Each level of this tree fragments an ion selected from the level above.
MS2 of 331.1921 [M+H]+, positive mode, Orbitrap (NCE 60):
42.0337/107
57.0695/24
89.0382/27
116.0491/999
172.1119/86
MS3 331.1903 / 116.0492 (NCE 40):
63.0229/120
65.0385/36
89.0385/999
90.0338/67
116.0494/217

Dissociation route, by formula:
C21H23N4+, minus C13H17N3 gives C8H6N+
1. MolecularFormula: C21H22N4
2. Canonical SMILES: CC(C)c1nc2ccccc2n1C1CN(Cc2cccc(C#N)c2)C1
